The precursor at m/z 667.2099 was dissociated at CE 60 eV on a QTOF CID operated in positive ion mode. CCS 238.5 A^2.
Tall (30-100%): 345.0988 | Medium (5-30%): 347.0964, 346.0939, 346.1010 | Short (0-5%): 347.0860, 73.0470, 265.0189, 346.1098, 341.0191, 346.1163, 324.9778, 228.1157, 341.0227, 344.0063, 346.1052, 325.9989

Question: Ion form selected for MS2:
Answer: [2M+Na]+
Question: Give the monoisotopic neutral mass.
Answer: 322.1100
Question: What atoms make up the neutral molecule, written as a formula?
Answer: C14H18N4O3S
Question: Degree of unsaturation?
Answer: 8
Question: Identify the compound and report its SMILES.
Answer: CS(=O)(=O)NC1CCCN(C(=O)c2n[nH]c3ccccc23)C1
